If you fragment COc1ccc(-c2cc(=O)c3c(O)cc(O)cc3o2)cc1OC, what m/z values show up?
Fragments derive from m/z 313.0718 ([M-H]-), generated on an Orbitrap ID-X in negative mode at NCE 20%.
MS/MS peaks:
Peak m/z   RA %       ion
================================
298.0471   18         C16H10O6-
313.0704   100        C17H13O6-
